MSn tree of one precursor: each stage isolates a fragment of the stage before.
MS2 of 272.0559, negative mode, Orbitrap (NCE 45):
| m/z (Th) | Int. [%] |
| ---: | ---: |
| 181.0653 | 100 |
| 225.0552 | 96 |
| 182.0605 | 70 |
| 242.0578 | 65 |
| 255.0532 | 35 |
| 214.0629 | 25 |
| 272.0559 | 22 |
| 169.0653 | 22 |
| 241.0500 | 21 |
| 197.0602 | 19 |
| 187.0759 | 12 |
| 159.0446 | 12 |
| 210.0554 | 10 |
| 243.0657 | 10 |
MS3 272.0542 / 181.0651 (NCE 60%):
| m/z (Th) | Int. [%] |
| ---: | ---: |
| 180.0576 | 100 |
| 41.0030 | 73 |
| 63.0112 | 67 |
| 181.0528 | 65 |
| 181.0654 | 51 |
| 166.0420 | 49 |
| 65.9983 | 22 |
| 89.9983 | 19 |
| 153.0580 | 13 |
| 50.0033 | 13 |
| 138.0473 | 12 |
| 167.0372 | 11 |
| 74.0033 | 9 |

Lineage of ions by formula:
C14H10NO5-, minus CHNO4 gives C13H9O-
The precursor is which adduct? [M-H]-
Provide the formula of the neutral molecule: C14H11NO5
Class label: Benzophenones
Which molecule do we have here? Tolcapone
Annotated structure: Cc1ccc(C(=O)c2cc(O)c(O)c([N+](=O)[O-])c2)cc1
